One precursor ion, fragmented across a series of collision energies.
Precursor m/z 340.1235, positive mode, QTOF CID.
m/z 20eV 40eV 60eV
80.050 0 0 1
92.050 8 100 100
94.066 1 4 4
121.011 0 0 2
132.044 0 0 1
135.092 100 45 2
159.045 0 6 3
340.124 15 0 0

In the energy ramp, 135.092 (C8H11N2+) starts as the base peak and 92.050 (C6H6N+) ends as it.
Ion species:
[M+H]+
Composition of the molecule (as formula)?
C17H17N5OS
Putative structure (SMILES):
CN(Cc1cccnc1)Cc1nnc(C(=O)Nc2ccccc2)s1
